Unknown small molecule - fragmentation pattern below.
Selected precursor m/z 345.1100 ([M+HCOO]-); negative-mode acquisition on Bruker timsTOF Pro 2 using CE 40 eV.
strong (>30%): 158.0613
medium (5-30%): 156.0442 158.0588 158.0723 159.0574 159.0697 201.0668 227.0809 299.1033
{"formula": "C16H16N2O4", "name": "(1r,3r)-3-(4-methyl-1-oxo-1,2-dihydroisoquinoline-3-amido)cyclobutane-1-carboxylic acid", "smiles": "Cc1c(C(=O)NC2CC(C(=O)O)C2)[nH]c(=O)c2ccccc12"}
